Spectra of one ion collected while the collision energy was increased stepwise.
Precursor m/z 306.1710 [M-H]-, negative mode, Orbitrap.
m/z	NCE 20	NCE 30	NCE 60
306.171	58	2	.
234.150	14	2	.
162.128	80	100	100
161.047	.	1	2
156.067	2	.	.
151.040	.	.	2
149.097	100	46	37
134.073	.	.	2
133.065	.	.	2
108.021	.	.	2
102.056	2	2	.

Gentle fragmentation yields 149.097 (C10H13O-) as the main ion, while stronger fragmentation makes 162.128 (C11H16N-) the main ion.
FRAGMENTS: 234.150 C14H20NO2-, 162.128 C11H16N-, 149.097 C10H13O-
FORMULA: C17H25NO4
SMILES: CC(Oc1cccc(C(C)(C)C)c1)C(=O)N(C)CCC(=O)O
